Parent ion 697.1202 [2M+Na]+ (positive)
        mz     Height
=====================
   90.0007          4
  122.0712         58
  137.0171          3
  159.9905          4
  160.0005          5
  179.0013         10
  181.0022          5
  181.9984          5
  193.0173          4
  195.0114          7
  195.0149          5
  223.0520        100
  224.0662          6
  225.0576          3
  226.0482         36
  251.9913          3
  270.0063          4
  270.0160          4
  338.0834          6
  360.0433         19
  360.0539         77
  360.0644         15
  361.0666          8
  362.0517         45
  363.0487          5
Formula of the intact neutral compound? C15H16ClN3O2S. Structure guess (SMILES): O=C(CSc1nnc(-c2ccccc2Cl)o1)NC1CCCC1. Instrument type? Bruker timsTOF Pro 2. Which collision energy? 60 eV. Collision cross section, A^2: 254.3.
